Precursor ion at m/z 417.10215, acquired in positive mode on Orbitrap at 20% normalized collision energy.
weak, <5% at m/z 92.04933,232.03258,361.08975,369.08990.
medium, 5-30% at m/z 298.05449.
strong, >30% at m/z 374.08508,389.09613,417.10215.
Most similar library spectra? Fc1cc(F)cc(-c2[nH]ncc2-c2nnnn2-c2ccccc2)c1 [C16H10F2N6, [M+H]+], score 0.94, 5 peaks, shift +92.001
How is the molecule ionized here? [M+H]+
Which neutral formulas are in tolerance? C12H21ClN4O10 (+0.6 ppm), C22H14ClFN6 (-0.9 ppm), C12H17FN10O2S2 (-3.0 ppm); 129 CHNOPSFCl formulas within 5 ppm
From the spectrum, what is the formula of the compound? C22H14ClFN6
Molecular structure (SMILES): n1nc(-c2cnn(-c3cccc(Cl)c3)c2-c2ccccc2F)n(-c2ccccc2)n1
